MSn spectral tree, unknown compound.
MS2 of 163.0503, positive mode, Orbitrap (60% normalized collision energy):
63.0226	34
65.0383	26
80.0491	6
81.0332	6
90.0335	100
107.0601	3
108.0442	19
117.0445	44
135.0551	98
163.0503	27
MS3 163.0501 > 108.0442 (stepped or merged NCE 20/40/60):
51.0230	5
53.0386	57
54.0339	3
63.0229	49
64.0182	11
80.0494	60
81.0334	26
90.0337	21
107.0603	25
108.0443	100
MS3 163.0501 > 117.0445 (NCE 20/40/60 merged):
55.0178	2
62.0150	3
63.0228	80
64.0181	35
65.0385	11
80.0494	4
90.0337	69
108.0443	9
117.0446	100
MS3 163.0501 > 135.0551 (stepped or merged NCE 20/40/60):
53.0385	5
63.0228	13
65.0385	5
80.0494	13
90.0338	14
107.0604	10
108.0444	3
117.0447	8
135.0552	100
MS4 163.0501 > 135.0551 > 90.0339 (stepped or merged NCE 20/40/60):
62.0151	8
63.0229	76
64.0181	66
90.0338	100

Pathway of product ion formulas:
C8H7N2O2+ -(C2HNO)-> C6H6NO+
C8H7N2O2+ -(CH2O2)-> C7H5N2+
C8H7N2O2+ -(CO)-> C7H7N2O+ -(CH3NO)-> C6H4N+
adduct: [M+H]+
formula: C8H6N2O2
smiles: O=C(O)c1cccn2ccnc12
